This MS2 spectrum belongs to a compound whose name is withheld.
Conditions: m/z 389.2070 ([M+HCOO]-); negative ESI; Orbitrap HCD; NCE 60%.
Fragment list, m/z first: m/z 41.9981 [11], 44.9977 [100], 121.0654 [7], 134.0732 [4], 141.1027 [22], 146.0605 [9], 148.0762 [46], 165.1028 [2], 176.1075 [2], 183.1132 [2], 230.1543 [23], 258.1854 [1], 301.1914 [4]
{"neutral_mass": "344.2100", "formula": "C20H28N2O3", "groups": "amide; benzene ring", "name": "1-acetamido-N-(8-ethyl-3,4-dihydro-2H-1-benzopyran-4-yl)cyclohexane-1-carboxamide", "smiles": "CCc1cccc2c1OCCC2NC(=O)C1(NC(C)=O)CCCCC1"}
